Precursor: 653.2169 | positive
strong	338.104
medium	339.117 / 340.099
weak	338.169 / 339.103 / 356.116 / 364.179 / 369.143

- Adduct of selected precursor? [2M+Na]+
- Candidate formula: C14H21NO5S
- Exercise: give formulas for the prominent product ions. 338.104 C14H21NNaO5S+
- Instrument: Bruker timsTOF Pro 2
- CE: 20 eV
- Collision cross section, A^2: 249.4
